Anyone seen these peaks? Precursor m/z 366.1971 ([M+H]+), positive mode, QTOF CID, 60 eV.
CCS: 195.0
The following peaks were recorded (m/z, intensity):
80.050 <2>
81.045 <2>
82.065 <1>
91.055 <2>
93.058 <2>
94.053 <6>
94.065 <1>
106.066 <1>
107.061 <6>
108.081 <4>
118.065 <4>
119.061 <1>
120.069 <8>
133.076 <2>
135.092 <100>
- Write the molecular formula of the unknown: C17H27N5O2S
- Please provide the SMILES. Cc1nn(CC(C)C)c(C)c1S(=O)(=O)NCc1cn2c(n1)CCCC2
- Compound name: N-({5H,6H,7H,8H-imidazo[1,2-a]pyridin-2-yl}methyl)-3,5-dimethyl-1-(2-methylpropyl)-1H-pyrazole-4-sulfonamide
